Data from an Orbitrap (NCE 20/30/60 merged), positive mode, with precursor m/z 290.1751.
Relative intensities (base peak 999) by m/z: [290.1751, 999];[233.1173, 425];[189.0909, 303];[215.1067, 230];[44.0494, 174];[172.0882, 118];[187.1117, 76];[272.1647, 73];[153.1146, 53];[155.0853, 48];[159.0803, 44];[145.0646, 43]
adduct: [M+H]+
neutral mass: 289.1678
precursor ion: C17H24NO3+
fragments: 272.1647 C17H22NO2+, 233.1173 C14H17O3+, 215.1067 C14H15O2+, 189.0909 C12H13O2+, 187.1117 C13H15O+, 172.0882 C12H12O+, 153.1146 C9H15NO+, 44.0494 C2H6N+
neutral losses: H2O (water) to 272.1647
formula: C17H23NO3
rdbe: 7
class: Amaryllidaceae alkaloids
np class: Alkaloids / Tyrosine alkaloids
groups: alcohol, methoxy, tertiary amine, benzene ring
smiles: COc1ccc2c3c1OC1CC(O)CCC31CCN(C)C2
name: Lycoramine
main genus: Lycoris
